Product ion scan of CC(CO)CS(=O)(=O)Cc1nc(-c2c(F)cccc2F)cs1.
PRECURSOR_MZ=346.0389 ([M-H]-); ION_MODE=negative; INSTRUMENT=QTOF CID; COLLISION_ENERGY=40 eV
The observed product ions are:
Intense, above 30% of base peak at m/z 63.9627 / 189.0070 / 190.0112 / 210.0200.
Moderate, 5-30% at m/z 170.0054 / 209.0122 / 210.0554.
Ion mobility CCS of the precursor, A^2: 176.2
